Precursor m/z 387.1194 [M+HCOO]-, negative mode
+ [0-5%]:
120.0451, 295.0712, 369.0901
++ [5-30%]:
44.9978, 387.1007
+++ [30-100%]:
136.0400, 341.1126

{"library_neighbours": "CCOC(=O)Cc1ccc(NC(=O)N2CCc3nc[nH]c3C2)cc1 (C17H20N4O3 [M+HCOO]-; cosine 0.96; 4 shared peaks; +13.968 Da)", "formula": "C18H18N2O5", "groups": "ester; amide; nitro; benzene ring", "smiles": "CCOC(=O)C(Cc1ccc([N+](=O)[O-])cc1)NC(=O)c1ccccc1", "instrument": "Orbitrap ID-X", "collision_energy": "NCE 15%"}
